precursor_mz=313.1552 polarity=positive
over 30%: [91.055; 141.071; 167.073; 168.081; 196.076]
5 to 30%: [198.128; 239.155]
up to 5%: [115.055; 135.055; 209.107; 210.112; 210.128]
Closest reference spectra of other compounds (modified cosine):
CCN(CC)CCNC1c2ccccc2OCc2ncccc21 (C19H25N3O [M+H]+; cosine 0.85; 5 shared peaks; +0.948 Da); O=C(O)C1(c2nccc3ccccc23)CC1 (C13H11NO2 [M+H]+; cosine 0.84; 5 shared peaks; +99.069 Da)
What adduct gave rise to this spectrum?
[M+H]+
What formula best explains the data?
C18H20N2O3
Exercise: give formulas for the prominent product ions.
239.155 C16H19N2+; 91.055 C7H7+
Enter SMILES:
CCC(Cc1ccccc1)N(C)C(=O)c1ccnc(C(=O)O)c1
What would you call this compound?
4-[methyl(1-phenylbutan-2-yl)carbamoyl]pyridine-2-carboxylic acid
Instrument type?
Bruker timsTOF Pro 2
Energy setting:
40 eV
CCS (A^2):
173.1
